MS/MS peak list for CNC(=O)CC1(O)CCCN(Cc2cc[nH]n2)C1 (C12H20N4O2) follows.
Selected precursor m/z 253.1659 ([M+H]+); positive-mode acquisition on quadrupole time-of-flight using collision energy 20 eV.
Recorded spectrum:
253.1665:100[C12H21N4O2+] 235.1558:99[C12H19N4O+] 155.1183:71[C8H15N2O+] 176.1186:34[C10H14N3+] 204.1135:20[C11H14N3O+] 162.1029:20[C9H12N3+] 138.0918:12[C8H12NO+] 96.0815:8[C6H10N+] 180.1136:7[C9H14N3O+] 110.0718:6[C5H8N3+] 222.1246:6[C11H16N3O2+] 81.0452:5[C4H5N2+] 173.1293:3[C8H17N2O2+] 154.1104:2[C8H14N2O+]
